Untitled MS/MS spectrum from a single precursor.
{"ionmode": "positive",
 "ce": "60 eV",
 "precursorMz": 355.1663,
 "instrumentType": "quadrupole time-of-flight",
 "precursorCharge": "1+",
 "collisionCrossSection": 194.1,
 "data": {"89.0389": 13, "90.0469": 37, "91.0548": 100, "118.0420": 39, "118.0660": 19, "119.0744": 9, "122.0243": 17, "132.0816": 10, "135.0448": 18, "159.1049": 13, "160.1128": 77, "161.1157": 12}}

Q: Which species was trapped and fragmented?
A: [M+H]+
Q: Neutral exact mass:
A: 354.1580
Q: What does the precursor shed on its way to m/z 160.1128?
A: C9H9NO4
Q: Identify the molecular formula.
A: C20H22N2O4
Q: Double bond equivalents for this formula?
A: 11
Q: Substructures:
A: ester; amide; benzene ring; pyridine; pyrrolidine
Q: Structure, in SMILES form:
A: c1(C(=O)N2CCCC2)ccc(COC(=O)c2cccnc2OCC)cc1
